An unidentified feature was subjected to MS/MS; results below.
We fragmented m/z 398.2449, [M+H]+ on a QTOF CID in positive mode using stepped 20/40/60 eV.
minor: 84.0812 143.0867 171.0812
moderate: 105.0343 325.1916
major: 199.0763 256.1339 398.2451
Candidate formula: C23H31N3O3
SMILES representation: Cc1oc(-c2ccccc2)c(C(=O)NCCCN2CCCC2C(=O)N(C)C)c1C
